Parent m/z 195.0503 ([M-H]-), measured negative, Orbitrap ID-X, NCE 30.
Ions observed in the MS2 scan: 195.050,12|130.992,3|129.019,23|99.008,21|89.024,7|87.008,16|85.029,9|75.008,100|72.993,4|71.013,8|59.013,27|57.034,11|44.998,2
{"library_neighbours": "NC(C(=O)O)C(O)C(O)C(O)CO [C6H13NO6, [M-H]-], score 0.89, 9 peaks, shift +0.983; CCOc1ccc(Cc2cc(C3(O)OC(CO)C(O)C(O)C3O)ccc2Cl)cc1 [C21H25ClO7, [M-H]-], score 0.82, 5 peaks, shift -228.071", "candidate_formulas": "C7H11ClF2N2 (-1.6 ppm), C5H7F3N4O (+1.9 ppm), C6H12O7 (-3.7 ppm); 4 CHNOPSFCl formulas within 5 ppm", "formula": "C6H12O7", "fragments": "129.019 C5H5O4-, 75.008 C2H3O3-, 59.013 C2H3O2-", "diagnostic_ions": "59.013 = acetate or sugar cross-ring ion", "class": "Carbohydrates and carbohydrate conjugates", "smiles": "O=C(O)C(O)C(O)C(O)C(O)CO", "name": "gluconic acid", "reported_from": "Escherichia coli, Arabidopsis thaliana, Vicia faba and others"}
